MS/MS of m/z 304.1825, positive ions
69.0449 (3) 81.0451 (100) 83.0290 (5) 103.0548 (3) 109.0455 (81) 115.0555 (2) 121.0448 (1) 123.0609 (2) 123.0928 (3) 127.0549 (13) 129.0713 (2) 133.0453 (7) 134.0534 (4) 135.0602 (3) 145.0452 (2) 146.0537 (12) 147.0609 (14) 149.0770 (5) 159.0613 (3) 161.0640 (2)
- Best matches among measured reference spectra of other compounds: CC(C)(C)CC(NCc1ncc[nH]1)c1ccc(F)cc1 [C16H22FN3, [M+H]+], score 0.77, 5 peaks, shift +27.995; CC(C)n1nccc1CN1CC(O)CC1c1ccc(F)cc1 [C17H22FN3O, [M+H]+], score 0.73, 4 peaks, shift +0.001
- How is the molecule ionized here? [M+H]+
- Candidate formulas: C19H26ClN (-0.5 ppm), C17H22FN3O (+1.8 ppm), C17H25N3S (-5.6 ppm); 16 CHNOPSFCl formulas within 10 ppm
- Candidate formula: C17H22FN3O
- Top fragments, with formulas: 147.0609 C10H8F+; 109.0455 C7H6F+; 81.0451 C4H5N2+
- Any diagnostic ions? 109.0455 = fluorobenzyl
- Double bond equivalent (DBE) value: 8
- Please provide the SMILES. CC(C)n1ccnc1CN1CC(O)CC1c1ccc(F)cc1
- MS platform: Bruker timsTOF Pro 2
- Collision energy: 60 eV
- CCS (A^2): 169.1
